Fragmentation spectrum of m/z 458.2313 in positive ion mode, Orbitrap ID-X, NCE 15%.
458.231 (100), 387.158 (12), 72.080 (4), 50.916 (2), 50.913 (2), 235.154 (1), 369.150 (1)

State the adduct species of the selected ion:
[M+H]+
Exact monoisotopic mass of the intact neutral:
457.2245
Molecular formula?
C24H32ClN5O2
Identify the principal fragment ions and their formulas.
387.158 C20H24ClN4O2+; 72.080 C4H10N+
Based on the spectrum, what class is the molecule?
Piperazines
Inferred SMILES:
CC(C)NCC(C(=O)N1CCN(c2ncnc3c2C(C)CC3O)CC1)c1ccc(Cl)cc1
Q: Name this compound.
Ipatasertib
